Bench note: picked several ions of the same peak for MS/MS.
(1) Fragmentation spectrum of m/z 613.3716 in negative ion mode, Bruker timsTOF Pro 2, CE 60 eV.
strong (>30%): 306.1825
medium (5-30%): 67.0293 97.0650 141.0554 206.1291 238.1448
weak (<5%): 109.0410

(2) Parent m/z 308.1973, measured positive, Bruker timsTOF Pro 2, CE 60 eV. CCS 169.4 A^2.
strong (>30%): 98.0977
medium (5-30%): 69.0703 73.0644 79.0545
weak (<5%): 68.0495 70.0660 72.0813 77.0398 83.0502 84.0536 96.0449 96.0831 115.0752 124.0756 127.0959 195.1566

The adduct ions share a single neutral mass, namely 307.1894 from 613.3716 as [2M-H]-, 307.1900 from 308.1973 as [M+H]+.
FORMULA: C16H25N3O3
FRAGMENTS: from the [M+H]+ precursor, 98.0977 C6H12N+; 79.0545 C6H7+; 77.0398 C6H5+; 73.0644 C4H9O+; 69.0703 C5H9+
SMILES: CC1CCN(C(=O)CC(C)(C)CC(=O)O)CC1n1ccnc1
